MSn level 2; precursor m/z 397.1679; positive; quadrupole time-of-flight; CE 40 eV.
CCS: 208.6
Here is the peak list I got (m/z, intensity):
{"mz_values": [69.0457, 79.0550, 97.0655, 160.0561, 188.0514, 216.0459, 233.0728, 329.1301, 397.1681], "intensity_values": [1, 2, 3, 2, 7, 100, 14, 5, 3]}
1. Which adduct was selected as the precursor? [M+H]+
2. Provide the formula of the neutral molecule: C21H21FN4O3
3. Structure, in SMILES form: O=C(NC1CC(Cn2ccnc2)CC1O)c1ccc(Oc2ccc(F)cc2)nc1
4. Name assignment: rac-6-(4-fluorophenoxy)-N-[(1R,2R)-2-hydroxy-4-[(1H-imidazol-1-yl)methyl]cyclopentyl]pyridine-3-carboxamide
